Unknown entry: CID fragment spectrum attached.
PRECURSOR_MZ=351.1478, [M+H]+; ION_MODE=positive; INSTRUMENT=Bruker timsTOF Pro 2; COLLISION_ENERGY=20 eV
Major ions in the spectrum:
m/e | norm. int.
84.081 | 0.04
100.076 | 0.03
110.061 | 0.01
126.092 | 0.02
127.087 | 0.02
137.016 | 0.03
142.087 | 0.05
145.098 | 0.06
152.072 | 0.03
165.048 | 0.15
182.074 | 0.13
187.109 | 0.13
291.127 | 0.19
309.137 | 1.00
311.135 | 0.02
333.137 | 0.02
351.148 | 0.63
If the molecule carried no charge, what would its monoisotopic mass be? 350.1397. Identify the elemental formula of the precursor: C18H24ClN2O3+. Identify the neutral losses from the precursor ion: C2H2O (ketene) to 309.137. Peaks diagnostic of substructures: 84.081 = tetrahydropyridinium (piperidine type). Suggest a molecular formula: C18H23ClN2O3. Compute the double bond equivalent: 8. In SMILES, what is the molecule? C(C)(=O)N1CCCC(O)(C(=O)NCC2(c3ccc(Cl)cc3)CC2)C1. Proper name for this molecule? 1-acetyl-N-{[1-(4-chlorophenyl)cyclopropyl]methyl}-3-hydroxypiperidine-3-carboxamide.
